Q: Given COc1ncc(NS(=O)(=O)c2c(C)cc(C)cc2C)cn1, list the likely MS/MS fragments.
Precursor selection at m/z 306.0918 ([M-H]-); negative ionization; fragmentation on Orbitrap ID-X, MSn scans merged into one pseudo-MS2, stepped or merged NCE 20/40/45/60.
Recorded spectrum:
short, ≤ 5 %:
242.130 144.082 108.020
medium, 5–30 %:
291.068 227.106 226.098 63.962 41.998
tall, > 30 %:
306.093 183.048 119.087
